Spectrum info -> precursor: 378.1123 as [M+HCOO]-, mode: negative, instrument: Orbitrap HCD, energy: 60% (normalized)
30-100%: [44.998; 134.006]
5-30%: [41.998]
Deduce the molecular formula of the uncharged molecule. C16H19N3O3S. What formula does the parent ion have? C17H20N3O5S-. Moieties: amide, methoxy, carbamate, benzene ring, piperidine, thiazole. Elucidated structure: COC(=O)N1CCC(CNC(=O)c2ccc3ncsc3c2)CC1.
